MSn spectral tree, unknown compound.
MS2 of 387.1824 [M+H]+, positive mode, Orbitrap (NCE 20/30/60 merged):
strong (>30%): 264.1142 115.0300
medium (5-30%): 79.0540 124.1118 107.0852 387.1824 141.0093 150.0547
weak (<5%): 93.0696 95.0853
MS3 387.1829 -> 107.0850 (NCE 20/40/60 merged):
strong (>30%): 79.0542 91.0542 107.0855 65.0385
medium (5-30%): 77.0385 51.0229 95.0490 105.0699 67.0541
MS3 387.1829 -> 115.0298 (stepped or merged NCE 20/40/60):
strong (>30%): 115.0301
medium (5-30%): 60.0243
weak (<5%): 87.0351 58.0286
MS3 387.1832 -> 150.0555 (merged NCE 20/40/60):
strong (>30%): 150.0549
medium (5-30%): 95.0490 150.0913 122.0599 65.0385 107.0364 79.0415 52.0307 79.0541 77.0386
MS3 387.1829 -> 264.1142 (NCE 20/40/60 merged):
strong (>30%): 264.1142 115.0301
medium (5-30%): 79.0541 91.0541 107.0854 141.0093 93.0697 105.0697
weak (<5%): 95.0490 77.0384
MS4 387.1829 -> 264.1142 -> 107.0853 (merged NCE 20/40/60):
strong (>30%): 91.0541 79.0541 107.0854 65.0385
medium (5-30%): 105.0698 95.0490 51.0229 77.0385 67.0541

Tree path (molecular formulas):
C20H24FN4O3+ -(C12H13FN4O3)-> C8H11+
C20H24FN4O3+ -(C16H20N2O2)-> C4H4FN2O+
C20H24FN4O3+ -(C12H16FN3O)-> C8H8NO2+
C20H24FN4O3+ -(C7H9NO)-> C13H15FN3O2+ -(C5H4FN3O2)-> C8H11+
formula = C20H23FN4O3
smiles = COc1cccc(NC(=O)N2CC3CCCC3(COc3ncc(F)cn3)C2)c1
